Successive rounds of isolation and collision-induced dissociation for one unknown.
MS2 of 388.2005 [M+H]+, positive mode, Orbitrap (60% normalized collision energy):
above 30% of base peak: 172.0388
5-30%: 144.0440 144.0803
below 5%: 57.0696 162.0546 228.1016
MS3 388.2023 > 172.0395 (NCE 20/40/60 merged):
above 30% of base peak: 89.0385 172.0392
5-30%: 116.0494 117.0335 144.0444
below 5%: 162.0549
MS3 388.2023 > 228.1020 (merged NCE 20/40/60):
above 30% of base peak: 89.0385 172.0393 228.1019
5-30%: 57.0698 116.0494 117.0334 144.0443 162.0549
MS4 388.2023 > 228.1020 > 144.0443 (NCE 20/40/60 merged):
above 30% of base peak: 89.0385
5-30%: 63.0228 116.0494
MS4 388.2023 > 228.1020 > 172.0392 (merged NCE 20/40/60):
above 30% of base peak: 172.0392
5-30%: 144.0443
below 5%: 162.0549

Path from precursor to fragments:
C24H26N3O2+ -(C14H20N2)-> C10H6NO2+
C24H26N3O2+ -(C10H12N2)-> C14H14NO2+ -(C5H8O)-> C9H6NO+
C24H26N3O2+ -(C10H12N2)-> C14H14NO2+ -(C4H8)-> C10H6NO2+
1. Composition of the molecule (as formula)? C24H25N3O2
2. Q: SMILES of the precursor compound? CC(C)Cn1cc(C(=O)NCCc2c[nH]c3ccccc23)c2ccccc2c1=O
